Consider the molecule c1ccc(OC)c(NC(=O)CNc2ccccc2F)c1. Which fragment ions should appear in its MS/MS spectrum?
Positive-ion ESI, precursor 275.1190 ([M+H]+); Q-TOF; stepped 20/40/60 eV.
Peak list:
Ion at 77.040, int. 16
Ion at 109.053, int. 15
Ion at 124.056, int. 100 C7H7FN+
Ion at 124.076, int. 29 C7H10NO+
Ion at 125.065, int. 6 C7H8FN+
Collision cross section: 162.7
